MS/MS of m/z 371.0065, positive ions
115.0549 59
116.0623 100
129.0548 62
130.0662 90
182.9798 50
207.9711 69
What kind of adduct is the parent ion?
[M+H]+
Empirical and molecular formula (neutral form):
C14H15BrN2O3S
Deduce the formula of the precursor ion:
C14H16BrN2O3S+
Tentative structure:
Cc1onc(C)c1S(=O)(=O)N1CCc2cc(Br)ccc2C1
Which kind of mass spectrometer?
Bruker timsTOF Pro 2
Collision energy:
60 eV
CCS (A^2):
172.3
